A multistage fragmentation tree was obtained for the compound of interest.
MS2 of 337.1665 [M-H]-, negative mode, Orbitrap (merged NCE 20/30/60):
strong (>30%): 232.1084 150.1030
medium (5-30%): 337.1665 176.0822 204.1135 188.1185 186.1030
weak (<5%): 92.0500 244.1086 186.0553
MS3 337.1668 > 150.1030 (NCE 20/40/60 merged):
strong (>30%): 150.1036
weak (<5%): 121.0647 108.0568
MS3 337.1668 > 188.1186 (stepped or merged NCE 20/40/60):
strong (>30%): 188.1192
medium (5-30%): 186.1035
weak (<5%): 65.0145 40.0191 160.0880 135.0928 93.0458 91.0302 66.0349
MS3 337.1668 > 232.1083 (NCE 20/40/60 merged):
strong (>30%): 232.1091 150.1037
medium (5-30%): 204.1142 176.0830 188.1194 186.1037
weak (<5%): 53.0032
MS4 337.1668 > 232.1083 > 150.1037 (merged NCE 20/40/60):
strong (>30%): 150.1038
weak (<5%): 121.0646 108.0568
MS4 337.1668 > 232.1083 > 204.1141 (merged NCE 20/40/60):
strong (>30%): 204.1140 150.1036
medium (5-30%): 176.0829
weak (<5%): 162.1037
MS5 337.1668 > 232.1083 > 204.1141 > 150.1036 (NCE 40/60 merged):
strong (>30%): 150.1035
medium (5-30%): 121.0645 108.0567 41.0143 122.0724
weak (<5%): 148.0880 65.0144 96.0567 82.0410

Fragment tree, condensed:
C19H21N4O2- -(C11H9NO2)-> C8H12N3-
C19H21N4O2- -(C8H7NO2)-> C11H14N3-
C19H21N4O2- -(C7H7N)-> C12H14N3O2- -(C4H2O2)-> C8H12N3-
C19H21N4O2- -(C7H7N)-> C12H14N3O2- -(CO)-> C11H14N3O- -(C3H2O)-> C8H12N3-
Formula: C19H22N4O2
Smiles: O=C(Nc1cc(C2CCCC2)[nH]n1)C1CC(=O)N(c2ccccc2)C1
